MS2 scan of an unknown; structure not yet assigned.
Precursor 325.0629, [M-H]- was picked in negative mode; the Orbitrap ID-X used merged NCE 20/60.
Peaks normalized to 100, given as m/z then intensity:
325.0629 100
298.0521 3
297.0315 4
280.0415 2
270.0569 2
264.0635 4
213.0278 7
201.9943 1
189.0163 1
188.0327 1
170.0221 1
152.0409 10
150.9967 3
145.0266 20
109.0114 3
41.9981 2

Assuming [M-H]-, subtracting the adduct gives 325.0629 + 1.0073 = 326.0702 Da for the neutral.
A 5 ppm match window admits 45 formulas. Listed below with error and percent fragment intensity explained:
C10H19N2O6PS +0.1 ppm, 98%
C15H13F3N2OS +0.3 ppm, 100%
C13H10N8OS +1.1 ppm, 94%
C9H15FN4O6S +1.7 ppm, 98%
Fragment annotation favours C15H13F3N2OS, with a +0.3 ppm error and RDBE of 9.
Breaking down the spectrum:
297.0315 C13H8F3N2OS-, loss of ethylene (C2H4)
152.0409 C7H8N2S-, loss of C8H4F3O
150.9967 C6H3N2OS-, loss of C9H9F3
145.0266 C7H4F3-, loss of C8H8N2OS
Record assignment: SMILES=O=C(Nc1nc2c(s1)CCCC2)c1cccc(C(F)(F)F)c1; formula=C15H13F3N2OS
